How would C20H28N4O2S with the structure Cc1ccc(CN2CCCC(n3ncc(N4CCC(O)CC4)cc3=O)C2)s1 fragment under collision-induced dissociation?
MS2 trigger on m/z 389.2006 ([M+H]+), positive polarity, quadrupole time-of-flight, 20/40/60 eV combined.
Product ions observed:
strong (>30%): 111.0274 [C6H7S+] 279.1827 [C14H23N4O2+] 389.2017 [C20H29N4O2S+]
medium (5-30%): 84.0819 [C5H10N+] 196.1089 [C9H14N3O2+]
weak (<5%): 77.0395 [C6H5+] 194.1009 [C11H16NS+]
